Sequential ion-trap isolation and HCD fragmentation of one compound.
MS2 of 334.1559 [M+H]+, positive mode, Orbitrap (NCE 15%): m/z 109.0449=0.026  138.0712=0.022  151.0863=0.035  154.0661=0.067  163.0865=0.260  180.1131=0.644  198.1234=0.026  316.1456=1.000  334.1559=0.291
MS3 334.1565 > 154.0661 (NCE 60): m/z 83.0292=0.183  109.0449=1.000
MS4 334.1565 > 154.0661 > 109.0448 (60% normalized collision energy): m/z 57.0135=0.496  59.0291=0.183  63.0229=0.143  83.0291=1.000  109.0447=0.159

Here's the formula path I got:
C17H21FN3O3+ -(C9H12N2O2)-> C8H9FNO+ -(CH3NO)-> C7H6F+
Q: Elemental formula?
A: C17H20FN3O3
Q: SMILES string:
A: Cc1noc(C2CC(O)C(CNC(=O)Cc3ccc(F)cc3)C2)n1
